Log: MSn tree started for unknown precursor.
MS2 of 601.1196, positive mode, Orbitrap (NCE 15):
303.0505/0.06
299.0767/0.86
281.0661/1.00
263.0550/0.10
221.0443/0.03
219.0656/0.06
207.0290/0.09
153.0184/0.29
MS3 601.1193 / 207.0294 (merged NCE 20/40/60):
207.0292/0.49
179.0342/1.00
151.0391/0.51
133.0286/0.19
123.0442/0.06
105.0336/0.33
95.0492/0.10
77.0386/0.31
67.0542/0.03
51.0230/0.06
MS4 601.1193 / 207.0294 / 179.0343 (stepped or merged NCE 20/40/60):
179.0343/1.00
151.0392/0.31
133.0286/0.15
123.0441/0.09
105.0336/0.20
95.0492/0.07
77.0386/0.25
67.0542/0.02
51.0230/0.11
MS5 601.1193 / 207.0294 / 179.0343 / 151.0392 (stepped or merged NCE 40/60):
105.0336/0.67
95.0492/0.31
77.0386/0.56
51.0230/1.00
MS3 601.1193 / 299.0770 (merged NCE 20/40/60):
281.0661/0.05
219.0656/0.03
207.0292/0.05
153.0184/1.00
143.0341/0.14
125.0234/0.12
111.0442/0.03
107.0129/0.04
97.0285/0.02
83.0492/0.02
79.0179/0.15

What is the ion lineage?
C28H25O15+, minus C18H18O10 gives C10H7O5+, minus CO gives C9H7O4+, minus CO gives C8H7O3+
C28H25O15+, minus C15H10O7 gives C13H15O8+
{"adduct": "[M+H]+", "formula": "C28H24O15", "smiles": "c1(O)cc(O)cc2oc(-c3ccc(O)c(O)c3)c(OC3OC(C)C(O)C(O)C3OC(=O)c3cc(O)c(O)c(O)c3)c(=O)c12", "name": "2''-O-Galloylquercitrin", "reported_from": "Persicaria lapathifolia, Persicaria thunbergii, among others"}
